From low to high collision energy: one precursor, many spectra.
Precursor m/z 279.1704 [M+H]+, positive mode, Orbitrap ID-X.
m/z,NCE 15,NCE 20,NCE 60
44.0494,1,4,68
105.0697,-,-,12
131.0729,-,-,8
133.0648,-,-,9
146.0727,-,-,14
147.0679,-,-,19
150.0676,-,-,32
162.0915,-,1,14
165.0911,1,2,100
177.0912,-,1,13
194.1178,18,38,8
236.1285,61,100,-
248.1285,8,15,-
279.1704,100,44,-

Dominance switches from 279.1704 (C15H23N2O3+) to 165.0911 (C10H13O2+) across the collision energy range.
- What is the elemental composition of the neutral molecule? C15H22N2O3
- Compound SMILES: CNCCC(=O)N1CCc2cc(OC)c(OC)cc2C1
